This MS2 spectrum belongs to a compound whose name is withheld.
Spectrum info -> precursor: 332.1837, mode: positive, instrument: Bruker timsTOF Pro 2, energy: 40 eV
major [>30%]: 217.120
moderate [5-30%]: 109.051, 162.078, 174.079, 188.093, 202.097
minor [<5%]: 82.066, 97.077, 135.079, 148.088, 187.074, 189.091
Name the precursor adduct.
[M+H]+
What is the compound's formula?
C15H21N7O2
Resolved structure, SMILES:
O=C(CN1CCN(c2cncc3ncnn23)CC1)N1CCOCC1
